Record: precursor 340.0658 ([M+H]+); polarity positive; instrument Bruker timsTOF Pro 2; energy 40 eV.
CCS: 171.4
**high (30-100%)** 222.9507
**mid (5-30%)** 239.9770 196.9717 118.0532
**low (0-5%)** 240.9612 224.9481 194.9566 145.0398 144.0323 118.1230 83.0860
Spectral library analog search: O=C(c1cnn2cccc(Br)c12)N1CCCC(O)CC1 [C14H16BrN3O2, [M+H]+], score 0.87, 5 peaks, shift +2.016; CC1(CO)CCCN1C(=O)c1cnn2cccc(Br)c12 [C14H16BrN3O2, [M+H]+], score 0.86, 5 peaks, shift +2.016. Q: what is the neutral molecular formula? C14H18BrN3O2. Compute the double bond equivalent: 7. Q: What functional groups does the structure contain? amide, alcohol, pyridine, aryl bromide. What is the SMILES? CCCC(C)(CO)NC(=O)c1c[nH]c2ncc(Br)cc12. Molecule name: 5-bromo-N-(1-hydroxy-2-methylpentan-2-yl)-1H-pyrrolo[2,3-b]pyridine-3-carboxamide.
